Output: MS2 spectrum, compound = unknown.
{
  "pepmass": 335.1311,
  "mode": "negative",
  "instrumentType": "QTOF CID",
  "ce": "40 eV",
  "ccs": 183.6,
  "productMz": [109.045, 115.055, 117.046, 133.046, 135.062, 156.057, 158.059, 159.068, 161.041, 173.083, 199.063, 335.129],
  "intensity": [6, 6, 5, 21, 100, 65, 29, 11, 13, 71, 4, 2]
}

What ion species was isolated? [M-H]-. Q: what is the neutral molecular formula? C19H17FN4O. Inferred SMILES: Cn1cnnc1-c1ccccc1NC(=O)C1CC1c1cccc(F)c1.
